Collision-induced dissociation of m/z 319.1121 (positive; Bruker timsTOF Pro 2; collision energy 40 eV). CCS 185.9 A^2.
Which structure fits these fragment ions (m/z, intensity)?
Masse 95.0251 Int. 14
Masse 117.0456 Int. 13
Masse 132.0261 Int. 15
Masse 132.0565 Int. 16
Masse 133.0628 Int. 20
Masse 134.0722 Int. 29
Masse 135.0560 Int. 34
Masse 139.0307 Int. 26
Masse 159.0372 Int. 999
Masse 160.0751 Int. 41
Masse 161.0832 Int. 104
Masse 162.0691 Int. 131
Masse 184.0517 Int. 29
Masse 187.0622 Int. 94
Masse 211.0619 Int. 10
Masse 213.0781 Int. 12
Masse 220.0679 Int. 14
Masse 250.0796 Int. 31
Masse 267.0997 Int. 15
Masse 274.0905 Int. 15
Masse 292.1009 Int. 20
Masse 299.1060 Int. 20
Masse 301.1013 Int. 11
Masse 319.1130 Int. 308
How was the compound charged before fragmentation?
[M+H]+
Assigned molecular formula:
C14H12F2N6O
In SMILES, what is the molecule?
c1ncnn1-c1ccc(NC(=O)c2cnn(CC(F)F)c2)cc1
